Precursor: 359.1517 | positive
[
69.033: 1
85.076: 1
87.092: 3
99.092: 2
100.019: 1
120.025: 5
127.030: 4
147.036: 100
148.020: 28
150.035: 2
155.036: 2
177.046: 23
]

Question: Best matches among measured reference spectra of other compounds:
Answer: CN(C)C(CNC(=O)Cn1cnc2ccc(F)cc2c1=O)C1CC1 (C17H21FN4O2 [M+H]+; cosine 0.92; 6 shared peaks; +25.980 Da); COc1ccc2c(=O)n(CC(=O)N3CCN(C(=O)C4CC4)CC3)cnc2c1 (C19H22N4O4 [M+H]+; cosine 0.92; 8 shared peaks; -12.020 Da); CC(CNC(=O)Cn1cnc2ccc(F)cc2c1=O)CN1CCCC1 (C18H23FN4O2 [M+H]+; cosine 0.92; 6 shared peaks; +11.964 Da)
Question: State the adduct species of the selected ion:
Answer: [M+H]+
Question: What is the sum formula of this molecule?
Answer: C18H19FN4O3
Question: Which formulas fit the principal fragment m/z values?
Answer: 177.046 C9H6FN2O+, 148.020 C8H3FNO+, 147.036 C8H4FN2+, 87.092 C4H11N2+
Question: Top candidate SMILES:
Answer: O=C(Cn1cnc2cccc(F)c2c1=O)N1CCN(C(=O)C2CC2)CC1
Question: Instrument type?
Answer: Bruker timsTOF Pro 2
Question: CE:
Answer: 60 eV
Question: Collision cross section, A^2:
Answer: 174.2
